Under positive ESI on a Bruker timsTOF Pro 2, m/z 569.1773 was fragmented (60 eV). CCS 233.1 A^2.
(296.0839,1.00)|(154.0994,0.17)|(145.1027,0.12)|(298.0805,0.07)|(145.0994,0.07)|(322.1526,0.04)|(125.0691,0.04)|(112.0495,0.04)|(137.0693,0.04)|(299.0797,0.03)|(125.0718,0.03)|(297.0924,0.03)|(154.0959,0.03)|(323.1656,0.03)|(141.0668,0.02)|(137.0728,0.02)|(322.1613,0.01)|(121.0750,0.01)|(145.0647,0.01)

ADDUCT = [2M+Na]+
NEUTRAL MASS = 273.0936
FORMULA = C14H15N3OS
SMILES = O=C(Cn1cccn1)N1CCCSc2ccccc21
